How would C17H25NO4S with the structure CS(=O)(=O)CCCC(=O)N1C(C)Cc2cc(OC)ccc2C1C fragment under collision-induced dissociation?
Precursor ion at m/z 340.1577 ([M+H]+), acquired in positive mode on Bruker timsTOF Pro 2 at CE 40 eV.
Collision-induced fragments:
86.060 86
91.055 55
105.070 42
107.050 21
117.070 21
119.086 32
121.032 999
121.065 314
133.065 44
143.086 38
145.065 48
146.073 91
147.081 128
149.027 220
149.096 874
160.089 234
173.097 24
175.112 911
192.139 813
260.165 105
